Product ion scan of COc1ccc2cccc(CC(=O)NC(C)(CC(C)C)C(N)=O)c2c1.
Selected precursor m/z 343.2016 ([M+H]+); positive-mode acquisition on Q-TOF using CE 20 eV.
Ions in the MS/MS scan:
+++ (> 30 %) at m/z 100.1128 [C6H14N+] 298.1804 [C19H24NO2+].
++ (5–30 %) at m/z 171.0797 [C12H11O+] 326.1731 [C20H24NO3+].
Ion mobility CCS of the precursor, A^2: 178.0
